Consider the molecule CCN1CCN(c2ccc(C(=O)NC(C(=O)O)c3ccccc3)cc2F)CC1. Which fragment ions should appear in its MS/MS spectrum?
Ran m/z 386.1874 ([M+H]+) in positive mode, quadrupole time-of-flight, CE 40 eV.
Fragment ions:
S > 30 %:
72.081 [C4H10N+] 91.054 [C7H7+] 235.125 [C13H16FN2O+] 252.151 [C13H19FN3O+] 269.109 [C16H14FN2O+] 271.124 [C16H16FN2O+] 315.113 386.186 [C21H25FN3O3+]
Ion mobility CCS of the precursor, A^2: 209.0
